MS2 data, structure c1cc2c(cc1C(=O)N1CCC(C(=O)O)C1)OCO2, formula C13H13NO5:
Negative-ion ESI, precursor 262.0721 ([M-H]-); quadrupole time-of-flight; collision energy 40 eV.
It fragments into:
91.0187 100 C6H3O-
93.0338 5 C6H5O-
116.0145 2 C7H2NO-
121.0287 51 C7H5O2-
164.0365 6 C8H6NO3-
188.0705 4 C11H10NO2-
Ion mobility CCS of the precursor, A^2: 176.2
